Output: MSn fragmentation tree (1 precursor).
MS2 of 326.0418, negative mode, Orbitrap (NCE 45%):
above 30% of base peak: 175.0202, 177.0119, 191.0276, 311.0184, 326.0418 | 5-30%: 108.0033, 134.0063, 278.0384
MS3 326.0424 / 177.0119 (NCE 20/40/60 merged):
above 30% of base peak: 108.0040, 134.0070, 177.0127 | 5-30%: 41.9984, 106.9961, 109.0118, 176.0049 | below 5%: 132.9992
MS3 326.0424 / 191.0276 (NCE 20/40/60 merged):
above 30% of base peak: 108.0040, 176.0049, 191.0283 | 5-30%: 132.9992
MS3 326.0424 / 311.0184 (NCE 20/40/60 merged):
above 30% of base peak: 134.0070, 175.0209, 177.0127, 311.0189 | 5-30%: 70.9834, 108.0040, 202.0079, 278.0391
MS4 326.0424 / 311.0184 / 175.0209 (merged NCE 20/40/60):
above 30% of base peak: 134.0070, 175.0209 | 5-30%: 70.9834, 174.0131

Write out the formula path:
C16H12N3OS2-, minus CH3 gives C15H9N3OS2-, minus C7H4OS gives C8H5N3S-
1. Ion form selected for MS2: [M-H]-
2. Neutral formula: C16H13N3OS2
3. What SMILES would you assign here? CSc1cccc(C(=O)Nc2nc(-c3ccccn3)cs2)c1
